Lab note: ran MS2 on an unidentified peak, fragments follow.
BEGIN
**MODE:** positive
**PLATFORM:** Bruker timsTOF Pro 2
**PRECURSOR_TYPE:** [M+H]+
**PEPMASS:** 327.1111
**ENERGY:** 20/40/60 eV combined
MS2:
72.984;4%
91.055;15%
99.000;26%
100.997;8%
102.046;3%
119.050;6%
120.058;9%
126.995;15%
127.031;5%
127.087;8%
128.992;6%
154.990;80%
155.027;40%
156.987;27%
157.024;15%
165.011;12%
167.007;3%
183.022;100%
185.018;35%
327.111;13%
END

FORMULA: C15H19ClN2O4
SMILES: CCOc1cc(Cl)ccc1C(=O)N1CCCC(O)(C(N)=O)C1
